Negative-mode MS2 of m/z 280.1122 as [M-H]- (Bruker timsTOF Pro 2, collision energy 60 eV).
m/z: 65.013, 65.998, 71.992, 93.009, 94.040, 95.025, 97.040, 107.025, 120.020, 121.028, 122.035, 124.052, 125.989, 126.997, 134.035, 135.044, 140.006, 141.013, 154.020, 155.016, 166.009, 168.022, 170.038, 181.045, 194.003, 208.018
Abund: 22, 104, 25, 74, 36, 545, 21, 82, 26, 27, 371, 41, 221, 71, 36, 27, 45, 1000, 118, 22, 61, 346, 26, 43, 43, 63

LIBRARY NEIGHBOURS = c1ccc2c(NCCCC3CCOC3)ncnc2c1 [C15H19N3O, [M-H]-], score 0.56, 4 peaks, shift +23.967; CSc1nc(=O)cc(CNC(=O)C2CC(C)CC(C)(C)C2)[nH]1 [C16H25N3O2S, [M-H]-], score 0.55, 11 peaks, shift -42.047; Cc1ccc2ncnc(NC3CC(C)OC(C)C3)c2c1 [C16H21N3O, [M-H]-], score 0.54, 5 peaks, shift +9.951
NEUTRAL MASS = 281.1198
CANDIDATE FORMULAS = C12H21ClFNO3 (+0.3 ppm), C13H19N3O2S (-1.1 ppm), C21H15N (-3.5 ppm), C8H14F3N7O (-6.1 ppm), C9H15N9S (+8.4 ppm); 22 CHNOPSFCl formulas within 10 ppm
FORMULA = C13H19N3O2S
SMILES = C=C(C)CC(C)C(=O)NCc1cc(=O)nc(SC)[nH]1
